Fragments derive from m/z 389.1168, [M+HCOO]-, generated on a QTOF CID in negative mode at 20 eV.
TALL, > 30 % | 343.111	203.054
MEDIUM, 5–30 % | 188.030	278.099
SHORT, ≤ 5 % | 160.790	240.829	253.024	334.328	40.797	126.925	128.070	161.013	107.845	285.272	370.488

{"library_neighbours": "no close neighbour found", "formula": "C18H20N2O3S", "fragments": "343.111 C18H19N2O3S-; 203.054 C12H11OS-; 188.030 C11H8OS-", "rdbe": "10", "groups": "amide, methoxy, benzene ring, thiophene", "smiles": "C(=O)(c1cc(-c2ccc(OC)cc2)c(C)s1)N1CC(C(=O)NC)C1"}
